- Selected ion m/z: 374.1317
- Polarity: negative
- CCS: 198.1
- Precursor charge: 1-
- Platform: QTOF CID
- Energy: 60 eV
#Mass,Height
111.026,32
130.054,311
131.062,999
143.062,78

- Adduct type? [M-H]-
- Monoisotopic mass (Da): 375.1383
- What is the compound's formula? C22H18FN3O2
- Fragment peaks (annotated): 143.062 C9H7N2-, 131.062 C8H7N2-, 111.026 C6H4FO-
- Annotated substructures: amide; benzene ring; imidazole; aryl fluoride
- Structure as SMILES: O=C(NCCc1nc2ccccc2[nH]1)c1ccc(Oc2ccc(F)cc2)cc1
